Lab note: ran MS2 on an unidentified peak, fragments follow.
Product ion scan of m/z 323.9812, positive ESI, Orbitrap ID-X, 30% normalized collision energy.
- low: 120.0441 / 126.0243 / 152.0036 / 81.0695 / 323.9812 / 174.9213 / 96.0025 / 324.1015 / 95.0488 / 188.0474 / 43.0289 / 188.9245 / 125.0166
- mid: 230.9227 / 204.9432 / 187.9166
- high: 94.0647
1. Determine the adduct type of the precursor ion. [M+H]+
2. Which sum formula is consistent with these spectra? C12H10BrN3OS
3. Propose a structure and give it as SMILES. Brc1ccc(C=NNC(=O)Nc2ccccc2)s1
